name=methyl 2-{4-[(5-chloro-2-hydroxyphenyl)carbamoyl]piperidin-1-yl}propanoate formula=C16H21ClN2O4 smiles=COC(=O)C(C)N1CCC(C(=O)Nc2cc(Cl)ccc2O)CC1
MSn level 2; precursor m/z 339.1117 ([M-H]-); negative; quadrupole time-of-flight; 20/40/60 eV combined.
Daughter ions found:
Intense (above 30% of base peak): m/z 339.1123 [C16H20ClN2O4-], 142.0062 [C6H5ClNO-]
Moderate (5-30%): m/z 307.0869 [C15H16ClN2O3-], 279.0916 [C14H16ClN2O2-]
Faint (below 5%): m/z 235.0646 [C12H12ClN2O-], 167.9856 [C7H3ClNO2-], 106.0304 [C6H4NO-]
Ion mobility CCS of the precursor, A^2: 181.7
